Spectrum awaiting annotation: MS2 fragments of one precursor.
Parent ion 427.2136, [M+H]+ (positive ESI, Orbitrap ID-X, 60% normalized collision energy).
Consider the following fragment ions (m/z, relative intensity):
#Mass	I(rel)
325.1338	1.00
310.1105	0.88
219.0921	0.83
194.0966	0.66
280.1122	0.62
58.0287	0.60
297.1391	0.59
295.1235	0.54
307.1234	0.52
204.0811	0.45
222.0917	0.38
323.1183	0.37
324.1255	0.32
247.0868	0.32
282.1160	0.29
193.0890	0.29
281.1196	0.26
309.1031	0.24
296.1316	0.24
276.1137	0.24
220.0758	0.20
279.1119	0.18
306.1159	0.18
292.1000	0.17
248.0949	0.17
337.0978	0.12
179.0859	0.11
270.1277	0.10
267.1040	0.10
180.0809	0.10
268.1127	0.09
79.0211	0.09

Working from [M+H]+: M = 427.2136 - 1.0073 = 426.2063 Da.
Within 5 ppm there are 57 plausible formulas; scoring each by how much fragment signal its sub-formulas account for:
C26H26N4O2 +1.8 ppm, 97%
C18H27F5N4O2 +2.1 ppm, 66%
C16H24F2N10O2 +2.7 ppm, 66%
C26H26N4O2 is favoured by the fragmentation data (+1.8 ppm; RDBE 16).
Which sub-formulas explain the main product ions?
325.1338 C22H17N2O+, loss of C4H10N2O
310.1105 C21H14N2O+, loss of C5H13N2O
297.1391 C21H17N2+, loss of C5H10N2O2
295.1235 C21H15N2+, loss of C5H12N2O2
219.0921 C15H11N2+, loss of C11H16N2O2
194.0966 C14H12N+, loss of C12H15N3O2
58.0287 C2H4NO+, loss of C24H23N3O
How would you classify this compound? Indoles and derivatives / Indolecarboxylic acids and derivatives
Output: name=MEK inhibitor; formula=C26H26N4O2; smiles=c1(N=C(c2ccccc2)c2c(O)[nH]c3cc(C(=O)NC)ccc23)cccc(CN(C)C)c1
